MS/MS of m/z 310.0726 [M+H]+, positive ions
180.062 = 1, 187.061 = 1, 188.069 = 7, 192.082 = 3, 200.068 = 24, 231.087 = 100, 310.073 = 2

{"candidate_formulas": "C12H14F3NO3S (+2.2 ppm), C8H13F2N7S2 (+3.7 ppm), C9H13ClFN5O4 (+4.3 ppm); 58 CHNOPSFCl formulas within 10 ppm", "formula": "C12H14F3NO3S", "fragments": "231.087 C11H12F3NO+; 200.068 C10H9F3N+; 188.069 C9H9F3N+", "smiles": "CS(=O)(=O)N1CCOC(c2ccccc2C(F)(F)F)C1", "instrument": "Bruker timsTOF Pro 2", "collision_energy": "20 eV"}
